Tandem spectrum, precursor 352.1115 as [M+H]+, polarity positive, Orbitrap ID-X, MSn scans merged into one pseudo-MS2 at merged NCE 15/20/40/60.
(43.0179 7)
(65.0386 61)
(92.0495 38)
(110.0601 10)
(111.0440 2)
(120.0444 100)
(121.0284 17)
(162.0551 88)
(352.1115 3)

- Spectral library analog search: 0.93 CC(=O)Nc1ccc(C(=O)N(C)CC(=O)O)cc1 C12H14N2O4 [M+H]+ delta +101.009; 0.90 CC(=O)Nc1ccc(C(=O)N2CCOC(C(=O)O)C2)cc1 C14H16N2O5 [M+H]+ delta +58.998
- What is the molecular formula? C19H17N3O2S
- Propose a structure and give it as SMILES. CC(=O)Nc1ccc(C(=O)Nc2cc(-c3cccs3)ccc2N)cc1
